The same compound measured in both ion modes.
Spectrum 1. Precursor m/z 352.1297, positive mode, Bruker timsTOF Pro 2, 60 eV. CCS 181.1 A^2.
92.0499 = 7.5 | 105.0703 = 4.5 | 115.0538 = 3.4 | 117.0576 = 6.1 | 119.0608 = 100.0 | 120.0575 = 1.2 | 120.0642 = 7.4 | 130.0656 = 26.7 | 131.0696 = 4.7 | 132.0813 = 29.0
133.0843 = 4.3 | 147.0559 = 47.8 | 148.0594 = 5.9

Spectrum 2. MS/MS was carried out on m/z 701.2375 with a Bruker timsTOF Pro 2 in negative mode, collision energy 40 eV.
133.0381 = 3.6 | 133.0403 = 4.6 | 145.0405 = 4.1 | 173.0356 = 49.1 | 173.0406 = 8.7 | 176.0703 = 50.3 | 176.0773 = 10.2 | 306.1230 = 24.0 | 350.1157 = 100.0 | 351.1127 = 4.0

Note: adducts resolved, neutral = 351.1224 from 352.1297 as [M+H]+; 351.1224 from 701.2375 as [2M-H]-.
Question: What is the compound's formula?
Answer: C19H17N3O4
Question: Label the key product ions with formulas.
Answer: from the [M+H]+ precursor, 147.0559 C8H7N2O+; 132.0813 C9H10N+; 130.0656 C9H8N+; 119.0608 C7H7N2+; 117.0576 C8H7N+
Question: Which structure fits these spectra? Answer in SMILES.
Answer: O=C(O)C1Cc2ccccc2CN1C(=O)Cn1c(=O)[nH]c2ccccc21
